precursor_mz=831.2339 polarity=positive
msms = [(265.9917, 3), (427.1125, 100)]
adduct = [2M+Na]+
formula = C20H24N2O3S2
groups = sulfone; urea; benzene ring; thiophene
smiles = c1cccc(C2(CN(C)C(=O)NC3CC(C)S(=O)(=O)c4sccc43)CC2)c1
instrument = Bruker timsTOF Pro 2
collision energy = stepped 20/40/60 eV
ccs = 271.7
